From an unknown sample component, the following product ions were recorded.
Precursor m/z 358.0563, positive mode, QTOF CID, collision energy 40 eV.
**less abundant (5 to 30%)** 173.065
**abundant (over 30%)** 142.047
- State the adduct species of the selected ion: [M+H]+
- Top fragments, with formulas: 142.047 C7H6F2N+
- The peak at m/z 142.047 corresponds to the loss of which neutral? C8H8O5S
- Which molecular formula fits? C15H13F2NO5S
- Report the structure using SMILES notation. O=C(O)c1cccc(S(=O)(=O)N(CCO)c2ccc(F)cc2F)c1
- Which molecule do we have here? 3-[(2,4-difluorophenyl)(2-hydroxyethyl)sulfamoyl]benzoic acid
